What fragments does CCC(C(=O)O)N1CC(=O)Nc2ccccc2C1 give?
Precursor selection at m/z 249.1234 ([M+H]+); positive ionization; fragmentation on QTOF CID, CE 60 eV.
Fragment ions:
77.039 : 32% "C6H5+"; 79.055 : 21% "C6H7+"; 91.055 : 15% "C7H7+"; 106.065 : 100% "C7H8N+"
CCS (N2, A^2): 154.9
